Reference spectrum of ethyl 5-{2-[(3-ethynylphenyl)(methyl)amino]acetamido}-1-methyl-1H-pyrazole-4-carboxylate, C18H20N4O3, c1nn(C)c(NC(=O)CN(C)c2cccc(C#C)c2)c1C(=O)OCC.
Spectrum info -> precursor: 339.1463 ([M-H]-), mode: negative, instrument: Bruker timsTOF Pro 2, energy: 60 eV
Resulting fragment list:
81.033 58; 94.041 20 C4H4N3-; 95.049 13; 96.056 100 C4H6N3-; 107.012 52; 122.035 18 C5H4N3O-; 139.038 11; 140.047 20 C5H6N3O2-
CCS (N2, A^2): 183.3
